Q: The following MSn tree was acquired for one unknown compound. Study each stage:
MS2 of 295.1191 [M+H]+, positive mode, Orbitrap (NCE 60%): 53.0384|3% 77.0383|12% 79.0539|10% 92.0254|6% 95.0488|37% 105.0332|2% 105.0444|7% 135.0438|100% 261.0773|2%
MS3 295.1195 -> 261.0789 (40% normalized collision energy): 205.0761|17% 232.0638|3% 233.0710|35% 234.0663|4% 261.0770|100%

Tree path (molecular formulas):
C16H15N4O2+ -(CH6O)-> C15H9N4O+
Formula: C16H14N4O2
Smiles: COc1ccccc1C(=O)Nc1cn[nH]c1-c1ccccn1
